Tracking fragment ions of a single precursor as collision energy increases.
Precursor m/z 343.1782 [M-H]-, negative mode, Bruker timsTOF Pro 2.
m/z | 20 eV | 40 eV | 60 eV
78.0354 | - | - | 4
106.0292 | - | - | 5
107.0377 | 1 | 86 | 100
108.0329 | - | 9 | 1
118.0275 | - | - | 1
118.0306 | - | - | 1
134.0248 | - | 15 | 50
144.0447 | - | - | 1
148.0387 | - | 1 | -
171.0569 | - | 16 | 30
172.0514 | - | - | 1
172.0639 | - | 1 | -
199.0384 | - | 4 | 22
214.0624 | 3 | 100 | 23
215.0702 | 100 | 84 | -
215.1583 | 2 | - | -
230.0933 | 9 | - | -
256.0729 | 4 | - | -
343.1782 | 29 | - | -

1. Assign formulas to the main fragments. 214.0624 C11H8N3O2-; 171.0569 C10H7N2O-; 134.0248 C7H4NO2-
2. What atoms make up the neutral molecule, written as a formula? C18H24N4O3
3. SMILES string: CC(C)C(C)NC(=O)COc1ccc(NC(=O)c2cnn(C)c2)cc1
